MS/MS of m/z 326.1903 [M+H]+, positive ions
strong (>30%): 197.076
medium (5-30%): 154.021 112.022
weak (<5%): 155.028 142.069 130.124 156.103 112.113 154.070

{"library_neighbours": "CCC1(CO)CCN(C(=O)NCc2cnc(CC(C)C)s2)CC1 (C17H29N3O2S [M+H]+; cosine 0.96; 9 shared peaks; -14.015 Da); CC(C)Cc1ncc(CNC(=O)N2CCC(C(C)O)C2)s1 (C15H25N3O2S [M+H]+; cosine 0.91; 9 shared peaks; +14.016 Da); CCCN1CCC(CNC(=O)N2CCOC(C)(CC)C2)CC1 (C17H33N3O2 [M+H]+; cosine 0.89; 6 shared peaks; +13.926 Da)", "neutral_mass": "325.1824", "candidate_formulas": "C13H28FN3O3S (-1.6 ppm), C16H27N3O2S (+1.9 ppm), C15H32ClNO2S (-3.7 ppm), C13H31N3O2S2 (-8.4 ppm), C14H26F3N3S (+9.4 ppm); 26 CHNOPSFCl formulas within 10 ppm", "formula": "C16H27N3O2S", "smiles": "CC(C)Cc1ncc(CNC(=O)N2CCC(C)(CO)CC2)s1", "name": "4-(hydroxymethyl)-4-methyl-N-{[2-(2-methylpropyl)-1,3-thiazol-5-yl]methyl}piperidine-1-carboxamide", "instrument": "Bruker timsTOF Pro 2", "collision_energy": "40 eV", "ccs": "185.8"}
